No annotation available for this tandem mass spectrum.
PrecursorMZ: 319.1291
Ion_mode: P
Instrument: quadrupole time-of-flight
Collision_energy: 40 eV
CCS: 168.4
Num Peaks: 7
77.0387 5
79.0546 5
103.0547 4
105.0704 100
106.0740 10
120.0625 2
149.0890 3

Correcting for [M+H]+, the parent compound comes out at 319.1291 - 1.0073 = 318.1218 Da.
Of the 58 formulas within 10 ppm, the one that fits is C14H20F2N2O2S (+1.5 ppm, RDBE 5).
The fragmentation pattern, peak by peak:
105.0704 C8H9+, loss of C6H12F2N2O2S
103.0547 C8H7+, loss of C6H14F2N2O2S
79.0546 C6H7+, loss of C8H14F2N2O2S
77.0387 C6H5+, loss of C8H16F2N2O2S; phenyl
Putative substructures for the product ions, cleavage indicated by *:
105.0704 *Cc1ccccc1C
103.0547 *Cc1ccccc1C
79.0546 *c1ccccc1*
77.0387 *c1ccccc1*
Thus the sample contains 1-(2,2-difluoroethyl)-4-[(2-methylphenyl)methanesulfonyl]piperazine (C14H20F2N2O2S), drawn as Cc1ccccc1CS(=O)(=O)N1CCN(CC(F)F)CC1.
